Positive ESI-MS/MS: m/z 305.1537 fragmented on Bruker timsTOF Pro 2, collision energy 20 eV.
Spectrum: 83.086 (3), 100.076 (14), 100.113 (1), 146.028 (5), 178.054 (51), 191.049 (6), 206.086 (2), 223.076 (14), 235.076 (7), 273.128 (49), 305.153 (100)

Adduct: [M+H]+
Precursor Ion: C13H25N2O4S+
Fragments: 273.128 C12H21N2O3S+, 235.076 C8H15N2O4S+, 223.076 C7H15N2O4S+, 191.049 C6H11N2O3S+, 178.054 C6H12NO3S+, 146.028 C5H8NO2S+, 100.076 C5H10NO+
Formula: C13H24N2O4S
Rdbe: 3
Smiles: COC1CC(C(=O)N2CCCC2(C)C)N(S(C)(=O)=O)C1
